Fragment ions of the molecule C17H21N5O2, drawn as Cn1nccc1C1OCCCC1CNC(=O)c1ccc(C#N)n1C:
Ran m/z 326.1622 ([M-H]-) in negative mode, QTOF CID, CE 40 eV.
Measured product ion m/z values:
ABUNDANT, 30-100% at m/z 105.0468 [C6H5N2-].
LESS ABUNDANT, 5-30% at m/z 89.0152 [C5HN2-] / 90.0237 [C5H2N2-] / 103.0312 [C6H3N2-].
